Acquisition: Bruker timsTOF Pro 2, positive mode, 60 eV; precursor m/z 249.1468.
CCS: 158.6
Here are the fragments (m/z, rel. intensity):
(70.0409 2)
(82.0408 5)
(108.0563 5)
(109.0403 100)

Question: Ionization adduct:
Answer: [M+H]+
Question: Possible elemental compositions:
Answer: C11H16N6O (+3.9 ppm), C11H24N2S2 (+5.8 ppm), C13H22F2S (-6.1 ppm), C15H20O3 (-6.9 ppm); 12 CHNOPSFCl formulas within 10 ppm
Question: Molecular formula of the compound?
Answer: C11H16N6O
Question: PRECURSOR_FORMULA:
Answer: C11H17N6O+
Question: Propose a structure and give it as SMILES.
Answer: Cc1cc(C(=O)NCc2nncn2C(C)C)[nH]n1
